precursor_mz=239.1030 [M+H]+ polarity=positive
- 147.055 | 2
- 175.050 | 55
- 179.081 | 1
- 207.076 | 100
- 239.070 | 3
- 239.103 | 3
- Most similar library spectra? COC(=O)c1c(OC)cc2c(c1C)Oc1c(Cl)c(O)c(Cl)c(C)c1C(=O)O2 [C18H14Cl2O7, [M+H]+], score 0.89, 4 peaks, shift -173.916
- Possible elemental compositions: C11H20ClFS (-0.4 ppm), C11H14N2O4 (+1.5 ppm), C9H16F2N2OS (+2.4 ppm), C8H15FN2O5 (-3.3 ppm), C12H10N6 (-4.1 ppm)
- Molecular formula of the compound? C11H14N2O4
- What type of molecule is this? Benzenoids / Benzene and substituted derivatives
- State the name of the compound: Obtucarbamate A
- Give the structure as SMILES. COC(=O)Nc1ccc(C)c(NC(=O)OC)c1
- Which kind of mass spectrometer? Orbitrap ID-X
- CE: 15% (normalized)
